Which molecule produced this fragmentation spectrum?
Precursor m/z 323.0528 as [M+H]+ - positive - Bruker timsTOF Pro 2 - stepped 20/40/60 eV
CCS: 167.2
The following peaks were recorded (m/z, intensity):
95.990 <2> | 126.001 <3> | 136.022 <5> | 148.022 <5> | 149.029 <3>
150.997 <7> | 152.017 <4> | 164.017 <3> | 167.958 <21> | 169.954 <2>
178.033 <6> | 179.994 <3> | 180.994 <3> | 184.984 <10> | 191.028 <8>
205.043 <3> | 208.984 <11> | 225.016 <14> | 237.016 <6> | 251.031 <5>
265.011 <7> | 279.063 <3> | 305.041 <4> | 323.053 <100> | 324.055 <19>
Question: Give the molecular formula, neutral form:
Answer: C14H14N2O3S2
Question: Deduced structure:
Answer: C1(Sc2nc3ccsc3c(=O)n2CC=C)CC(C)OC1=O
Question: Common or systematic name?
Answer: 2-[(5-methyl-2-oxooxolan-3-yl)sulfanyl]-3-(prop-2-en-1-yl)-3H,4H-thieno[3,2-d]pyrimidin-4-one
